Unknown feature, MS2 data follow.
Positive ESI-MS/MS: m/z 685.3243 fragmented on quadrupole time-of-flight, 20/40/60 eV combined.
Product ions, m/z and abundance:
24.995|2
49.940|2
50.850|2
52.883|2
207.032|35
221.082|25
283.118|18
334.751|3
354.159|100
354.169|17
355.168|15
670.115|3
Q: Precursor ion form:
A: [2M+Na]+
Q: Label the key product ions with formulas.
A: 354.159 C21H21N3NaO+
Q: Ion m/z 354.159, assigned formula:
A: C21H21N3NaO+
Q: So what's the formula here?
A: C21H21N3O
Q: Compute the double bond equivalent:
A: 13
Q: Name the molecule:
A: 3-{[(isoquinolin-5-yl)methyl](methyl)amino}-1-phenylpyrrolidin-2-one
Q: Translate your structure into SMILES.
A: CN(Cc1cccc2cnccc12)C1CCN(c2ccccc2)C1=O
